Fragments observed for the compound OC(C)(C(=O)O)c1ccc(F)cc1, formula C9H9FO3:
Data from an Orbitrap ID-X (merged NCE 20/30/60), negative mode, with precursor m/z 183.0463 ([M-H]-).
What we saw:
s, 30-100% | 139.056 [C8H8FO-]; 137.040 [C8H6FO-]
m, 5-30% | 183.046 [C9H8FO3-]; 95.030 [C6H4F-]; 41.003 [C2HO-]
w, 0-5% | 117.034 [C8H5O-]; 75.023 [C6H3-]
